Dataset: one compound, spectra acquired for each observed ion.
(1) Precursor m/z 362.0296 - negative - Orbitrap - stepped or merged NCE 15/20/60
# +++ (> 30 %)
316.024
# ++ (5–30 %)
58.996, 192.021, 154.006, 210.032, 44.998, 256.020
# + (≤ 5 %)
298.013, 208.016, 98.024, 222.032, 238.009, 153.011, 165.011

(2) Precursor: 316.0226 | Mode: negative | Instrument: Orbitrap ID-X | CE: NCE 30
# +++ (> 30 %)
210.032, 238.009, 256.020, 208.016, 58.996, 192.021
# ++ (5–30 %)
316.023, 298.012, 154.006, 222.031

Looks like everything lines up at 317.0314 from 362.0296 as [M+HCOO]-, 317.0299 from 316.0226 as [M-H]- neutral.
Which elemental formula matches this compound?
C13H16ClNO2S2
Note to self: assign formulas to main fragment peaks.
from the [M-H]- precursor, 256.020 C11H11ClNO2S-; 238.009 C11H9ClNOS-; 210.032 C10H9ClNO2-; 208.016 C10H7ClNO2-; 58.996 C2H3S-
Predicted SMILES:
O=C(NCC1(O)CSCCSC1)c1cccc(Cl)c1
